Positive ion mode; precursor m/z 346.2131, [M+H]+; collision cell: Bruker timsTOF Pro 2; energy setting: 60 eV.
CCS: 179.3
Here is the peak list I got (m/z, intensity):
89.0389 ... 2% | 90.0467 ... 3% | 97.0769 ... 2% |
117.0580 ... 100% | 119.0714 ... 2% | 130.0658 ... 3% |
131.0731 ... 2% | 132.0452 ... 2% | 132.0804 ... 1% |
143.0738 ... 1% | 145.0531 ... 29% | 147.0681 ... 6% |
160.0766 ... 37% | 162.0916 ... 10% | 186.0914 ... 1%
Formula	C19H27N3O3
Smiles	COc1ccc2c(ccn2CC(=O)N2CCN(CC(C)(C)O)CC2)c1
Name	1-[4-(2-hydroxy-2-methylpropyl)piperazin-1-yl]-2-(5-methoxy-1H-indol-1-yl)ethan-1-one
